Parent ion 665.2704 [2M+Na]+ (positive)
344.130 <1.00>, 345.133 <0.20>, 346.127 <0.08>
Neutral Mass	321.1399
Formula	C17H23NO3S
Fragments	344.130 C17H23NNaO3S+
Instrument	Bruker timsTOF Pro 2
Collision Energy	20 eV
Ccs	249.4
